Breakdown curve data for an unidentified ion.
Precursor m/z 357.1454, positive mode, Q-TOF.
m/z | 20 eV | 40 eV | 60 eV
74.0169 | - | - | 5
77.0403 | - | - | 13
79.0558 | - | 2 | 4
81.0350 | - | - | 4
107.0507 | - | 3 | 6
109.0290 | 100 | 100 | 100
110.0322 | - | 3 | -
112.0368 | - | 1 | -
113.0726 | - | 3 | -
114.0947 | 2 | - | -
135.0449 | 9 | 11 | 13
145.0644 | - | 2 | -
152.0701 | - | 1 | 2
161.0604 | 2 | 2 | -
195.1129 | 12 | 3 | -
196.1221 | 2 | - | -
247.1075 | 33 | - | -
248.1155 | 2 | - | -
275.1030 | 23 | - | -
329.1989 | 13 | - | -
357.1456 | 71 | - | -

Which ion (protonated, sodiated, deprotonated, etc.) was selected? [M+H]+. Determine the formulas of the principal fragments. 275.1030 C14H15N2O4+, 247.1075 C13H15N2O3+, 195.1129 C10H15N2O2+, 135.0449 C8H7O2+, 109.0290 C6H5O2+, 77.0403 C6H5+. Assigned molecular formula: C19H20N2O5. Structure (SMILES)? C1CN(C(=O)C2COc3ccccc3O2)CCN1C(=O)c1ccc(C)o1. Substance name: 1-(2,3-dihydro-1,4-benzodioxine-2-carbonyl)-4-(5-methylfuran-2-carbonyl)piperazine.
